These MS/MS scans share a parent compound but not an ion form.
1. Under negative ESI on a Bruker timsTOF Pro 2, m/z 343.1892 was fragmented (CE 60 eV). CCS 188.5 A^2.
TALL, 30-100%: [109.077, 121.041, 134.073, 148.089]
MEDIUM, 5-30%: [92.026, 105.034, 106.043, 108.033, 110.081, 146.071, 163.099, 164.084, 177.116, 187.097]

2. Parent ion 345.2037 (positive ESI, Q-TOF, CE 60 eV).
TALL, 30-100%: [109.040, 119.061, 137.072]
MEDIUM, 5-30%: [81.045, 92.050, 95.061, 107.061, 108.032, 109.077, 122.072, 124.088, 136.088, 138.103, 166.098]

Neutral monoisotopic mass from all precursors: 344.1965 from 343.1892 as [M-H]-; 344.1964 from 345.2037 as [M+H]+.
Which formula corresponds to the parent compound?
C17H24N6O2
For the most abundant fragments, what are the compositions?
from the [M-H]- precursor, 177.116 C9H13N4-, 148.089 C8H10N3-, 134.073 C7H8N3-, 121.041 C6H5N2O-, 109.077 C6H9N2-
SMILES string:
c1n[nH]c(CCC)c1C(=O)N1CCOC(c2ccnc(N(C)C)n2)C1
